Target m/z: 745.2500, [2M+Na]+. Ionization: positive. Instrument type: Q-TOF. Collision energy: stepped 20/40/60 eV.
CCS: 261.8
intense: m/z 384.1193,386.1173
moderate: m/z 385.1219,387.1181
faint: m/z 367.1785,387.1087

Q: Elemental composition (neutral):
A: C17H20ClN5O2
